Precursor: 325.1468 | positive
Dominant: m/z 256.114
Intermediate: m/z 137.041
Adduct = [M+H]+
Neutral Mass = 324.1386
Formula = C18H17FN4O
Fragments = 256.114 C16H15FNO+; 137.041 C8H6FO+
Groups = amide, benzene ring, aryl fluoride
Smiles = Cc1ccc(C(=O)NC(Cn2cncn2)c2ccccc2)cc1F
Instrument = Bruker timsTOF Pro 2
Collision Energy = 20 eV
Ccs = 261.4
